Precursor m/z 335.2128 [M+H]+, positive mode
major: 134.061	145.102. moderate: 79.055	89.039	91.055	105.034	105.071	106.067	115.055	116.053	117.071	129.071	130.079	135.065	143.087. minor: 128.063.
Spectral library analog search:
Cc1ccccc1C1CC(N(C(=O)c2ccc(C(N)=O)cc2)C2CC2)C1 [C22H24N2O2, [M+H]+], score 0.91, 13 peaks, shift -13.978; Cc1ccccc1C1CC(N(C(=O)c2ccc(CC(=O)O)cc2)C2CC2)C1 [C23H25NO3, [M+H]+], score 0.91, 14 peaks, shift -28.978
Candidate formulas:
C22H26N2O (+3.0 ppm), C14H30N4O3S (+5.0 ppm), C18H32ClFO2 (-5.9 ppm), C11H26N8O4 (-6.5 ppm), C16H31ClN2O3 (+9.6 ppm); 18 CHNOPSFCl formulas within 10 ppm
Q: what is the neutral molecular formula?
C22H26N2O
What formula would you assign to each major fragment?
145.102 C11H13+, 134.061 C8H8NO+, 130.079 C10H10+, 117.071 C9H9+, 106.067 C7H8N+, 105.071 C8H9+, 105.034 C7H5O+, 89.039 C7H5+
Substructures:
amide; primary amine; benzene ring
Which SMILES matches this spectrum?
Cc1ccccc1C1CC(N(C(=O)c2ccc(CN)cc2)C2CC2)C1
Name:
4-(aminomethyl)-N-cyclopropyl-N-[3-(2-methylphenyl)cyclobutyl]benzamide
Instrument:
Bruker timsTOF Pro 2
Energy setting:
40 eV
CCS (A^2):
189.7
